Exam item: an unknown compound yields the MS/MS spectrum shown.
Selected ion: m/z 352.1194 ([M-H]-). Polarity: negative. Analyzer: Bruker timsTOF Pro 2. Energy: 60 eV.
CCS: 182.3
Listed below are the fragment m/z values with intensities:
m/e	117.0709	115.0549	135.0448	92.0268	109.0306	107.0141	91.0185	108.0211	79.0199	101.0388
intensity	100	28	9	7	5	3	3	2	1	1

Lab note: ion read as [M-H]-, so M = 352.1194 + 1.0073 = 353.1267 Da.
Neutral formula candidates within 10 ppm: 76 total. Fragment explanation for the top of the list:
C13H19N7O3S -0.9 ppm, 100%
C20H19NO5 +1.0 ppm, 100%
C10H17F2N7O5 +2.1 ppm, 100%
C17H20FNO6 -2.2 ppm, 100%
C15H20ClN5O3 +3.4 ppm, 100%
Coverage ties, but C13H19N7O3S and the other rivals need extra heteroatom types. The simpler C20H19NO5 is right (+1.0 ppm; RDBE 12).
Identify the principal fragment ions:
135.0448 C8H7O2-, loss of C12H11NO3
117.0709 C9H9-, loss of C11H9NO5
115.0549 C9H7-, loss of C11H11NO5
109.0306 C6H5O2-, loss of C14H13NO3
92.0268 C6H4O-, loss of C14H14NO4
Explained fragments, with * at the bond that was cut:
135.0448 *c1cccc2c1OCCO2
ID: O=C(O)C1CN(C(=O)c2cccc3c2OCCO3)CC1c1ccccc1  FORMULA: C20H19NO5
Stereochemistry: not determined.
